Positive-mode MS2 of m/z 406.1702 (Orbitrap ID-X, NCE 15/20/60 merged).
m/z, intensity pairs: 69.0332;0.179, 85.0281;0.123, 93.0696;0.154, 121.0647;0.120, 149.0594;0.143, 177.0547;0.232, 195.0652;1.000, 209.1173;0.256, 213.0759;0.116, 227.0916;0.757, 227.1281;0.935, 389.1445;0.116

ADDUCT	[M+NH4]+
NEUTRAL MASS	388.1369
PRECURSOR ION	C17H28NO10+
FRAGMENTS	227.1281 C12H19O4+, 227.0916 C11H15O5+, 209.1173 C12H17O3+, 195.0652 C10H11O4+, 177.0547 C10H9O3+, 149.0594 C9H9O2+, 93.0696 C7H9+, 69.0332 C4H5O+
FORMULA	C17H24O10
RDBE	6
CLASS	Prenol lipids / Terpene glycosides
NP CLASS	Terpenoids / Monoterpenoids
GROUPS	ester, ketone, alcohol, methoxy, glycoside
SMILES	C(O)C1OC(OC2OC=C(C(=O)OC)C3C(=O)CC(C)C23)C(O)C(O)C1O
NAME	Verbenalin
